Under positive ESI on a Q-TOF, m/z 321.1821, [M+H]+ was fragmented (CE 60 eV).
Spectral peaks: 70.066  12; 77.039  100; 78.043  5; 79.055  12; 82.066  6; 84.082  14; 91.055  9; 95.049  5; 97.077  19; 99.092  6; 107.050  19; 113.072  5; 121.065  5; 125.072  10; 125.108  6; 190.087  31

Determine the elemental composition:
C17H24N2O4
What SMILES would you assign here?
CCOC(=O)C(C)N1CCCN(C(=O)Oc2ccccc2)CC1
Name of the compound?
phenyl 4-(1-ethoxy-1-oxopropan-2-yl)-1,4-diazepane-1-carboxylate
